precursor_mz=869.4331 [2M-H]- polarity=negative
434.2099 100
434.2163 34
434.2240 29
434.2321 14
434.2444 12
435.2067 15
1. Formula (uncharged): C22H33N3O4S
2. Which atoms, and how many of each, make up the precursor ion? C44H65N6O8S2-
3. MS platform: Bruker timsTOF Pro 2
4. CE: 60 eV
5. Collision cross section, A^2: 293.5
